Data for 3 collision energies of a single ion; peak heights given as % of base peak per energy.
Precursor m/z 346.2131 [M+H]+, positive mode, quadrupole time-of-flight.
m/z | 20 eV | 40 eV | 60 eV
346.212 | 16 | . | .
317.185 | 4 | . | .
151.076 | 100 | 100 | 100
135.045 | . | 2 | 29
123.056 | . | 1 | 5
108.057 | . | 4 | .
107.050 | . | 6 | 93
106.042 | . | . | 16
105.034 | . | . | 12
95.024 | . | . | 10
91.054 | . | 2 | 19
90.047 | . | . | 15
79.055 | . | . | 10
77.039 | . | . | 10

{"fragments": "151.076 C9H11O2+; 135.045 C8H7O2+; 107.050 C7H7O+; 105.034 C7H5O+; 95.024 C4H3N2O+; 91.054 C7H7+; 90.047 C7H6+; 79.055 C6H7+", "formula": "C19H27N3O3", "name": "[(3,4-dimethoxyphenyl)methyl]({[(2R,3S)-2-(1-ethyl-1H-pyrazol-5-yl)oxolan-3-yl]methyl})amine", "smiles": "CCn1nccc1C1OCCC1CNCc1ccc(OC)c(OC)c1"}
